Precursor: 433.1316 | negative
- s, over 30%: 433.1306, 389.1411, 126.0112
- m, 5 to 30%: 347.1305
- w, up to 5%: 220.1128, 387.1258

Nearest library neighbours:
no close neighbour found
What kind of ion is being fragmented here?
[M-H]-
Deduce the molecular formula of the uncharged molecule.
C25H23ClN2O3
Any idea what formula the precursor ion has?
C25H22ClN2O3-
Interpreted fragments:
389.1411 C24H22ClN2O-; 347.1305 C22H20ClN2-; 126.0112 C6H5ClN-
rdbe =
15
Propose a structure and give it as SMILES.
c1c(-c2ccc(C(=O)O)cc2)ccc2c1C(Nc1ccc(Cl)cc1)CC(C)N2C(C)=O
MS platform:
Orbitrap ID-X
Which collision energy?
stepped or merged NCE 20/30/60
